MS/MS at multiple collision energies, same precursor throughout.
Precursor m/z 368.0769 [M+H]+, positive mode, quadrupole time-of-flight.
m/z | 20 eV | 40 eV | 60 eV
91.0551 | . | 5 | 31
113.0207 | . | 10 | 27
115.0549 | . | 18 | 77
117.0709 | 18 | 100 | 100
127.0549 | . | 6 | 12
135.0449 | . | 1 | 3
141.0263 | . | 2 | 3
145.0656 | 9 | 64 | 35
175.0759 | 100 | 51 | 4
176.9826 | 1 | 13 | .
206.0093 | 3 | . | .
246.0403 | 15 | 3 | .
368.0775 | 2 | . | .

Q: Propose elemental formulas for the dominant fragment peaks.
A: 246.0403 C10H10F2NO2S+; 176.9826 C6H3F2O2S+; 175.0759 C11H11O2+; 113.0207 C6H3F2+
Q: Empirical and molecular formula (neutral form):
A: C17H15F2NO4S
Q: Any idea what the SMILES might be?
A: O=S(=O)(c1cc(F)cc(F)c1)N1CCCC1c1ccc2c(c1)OCO2
